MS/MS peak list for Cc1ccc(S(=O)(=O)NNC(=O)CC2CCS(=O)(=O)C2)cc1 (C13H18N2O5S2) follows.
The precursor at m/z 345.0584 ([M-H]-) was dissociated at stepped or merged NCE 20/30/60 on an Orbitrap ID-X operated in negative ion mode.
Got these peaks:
> 30 %:
155.0166, 63.9622
5–30 %:
345.0577, 161.0270, 91.0552, 78.9856
≤ 5 %:
107.0503
